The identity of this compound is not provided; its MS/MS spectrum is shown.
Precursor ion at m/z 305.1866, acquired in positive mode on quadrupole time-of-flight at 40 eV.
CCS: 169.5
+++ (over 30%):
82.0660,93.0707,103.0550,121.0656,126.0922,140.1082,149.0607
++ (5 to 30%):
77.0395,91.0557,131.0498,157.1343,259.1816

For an [M+H]+ ion, the uncharged species has mass 305.1866 - 1.0073 = 304.1793 Da.
Exam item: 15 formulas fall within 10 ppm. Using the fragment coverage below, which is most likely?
C17H24N2O3 +2.1 ppm, 96%
C11H25N6O2P +5.5 ppm, 70%
C10H21FN8O2 +7.1 ppm, 74%
C12H22F2N6O -9.8 ppm, 74%
The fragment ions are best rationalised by C17H24N2O3 (delta +2.1 ppm, RDBE 7).
Fragment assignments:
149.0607 C9H9O2+, loss of C8H16N2O
126.0922 C7H12NO+, loss of C10H13NO2
121.0656 C8H9O+, loss of C9H16N2O2
103.0550 C8H7+, loss of C9H18N2O3
93.0707 C7H9+, loss of C10H16N2O3
Parts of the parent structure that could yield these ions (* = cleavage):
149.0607 *C(C(=O)O)c1ccccc1C
103.0550 *C(*)c1ccccc1C
93.0707 *c1ccccc1C
Note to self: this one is CNC(=O)CC1CCN(C(C(=O)O)c2ccccc2C)CC1, C17H24N2O3.
